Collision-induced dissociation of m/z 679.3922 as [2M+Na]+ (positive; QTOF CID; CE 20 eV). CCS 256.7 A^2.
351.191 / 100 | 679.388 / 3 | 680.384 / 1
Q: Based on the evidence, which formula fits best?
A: C17H24N6O
Q: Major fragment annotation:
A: 351.191 C17H24N6NaO+
